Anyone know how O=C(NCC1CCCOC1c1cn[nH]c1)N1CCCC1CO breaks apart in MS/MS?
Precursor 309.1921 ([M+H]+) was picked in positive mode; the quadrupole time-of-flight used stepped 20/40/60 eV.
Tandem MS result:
- dominant: 128.071 / 157.098
- intermediate: 81.046 / 84.082 / 121.077 / 145.098 / 153.103 / 165.103
CCS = 172.4
